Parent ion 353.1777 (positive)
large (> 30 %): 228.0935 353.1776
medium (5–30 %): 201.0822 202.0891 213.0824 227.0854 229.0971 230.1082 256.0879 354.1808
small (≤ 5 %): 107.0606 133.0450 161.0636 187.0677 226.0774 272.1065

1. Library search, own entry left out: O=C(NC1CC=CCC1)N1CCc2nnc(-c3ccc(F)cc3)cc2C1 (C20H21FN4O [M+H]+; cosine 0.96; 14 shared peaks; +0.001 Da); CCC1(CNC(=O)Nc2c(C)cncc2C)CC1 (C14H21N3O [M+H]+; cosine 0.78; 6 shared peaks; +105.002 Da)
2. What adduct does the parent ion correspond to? [M+H]+
3. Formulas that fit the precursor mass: C20H21FN4O (+1.4 ppm), C12H22F6N4O (+1.8 ppm), C23H20N4 (+4.6 ppm), C13H18F2N10 (+5.8 ppm), C9H23F3N6O5 (+6.3 ppm); 52 CHNOPSFCl formulas within 10 ppm
4. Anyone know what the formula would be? C20H21FN4O
5. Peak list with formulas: 230.1082 C13H13FN3+, 228.0935 C13H11FN3+, 201.0822 C12H10FN2+
6. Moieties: urea, benzene ring, aryl fluoride
7. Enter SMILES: O=C(NC1CC=CCC1)N1CCc2nnc(-c3cccc(F)c3)cc2C1
8. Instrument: Bruker timsTOF Pro 2
9. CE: 20/40/60 eV combined
10. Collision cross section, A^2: 192.1
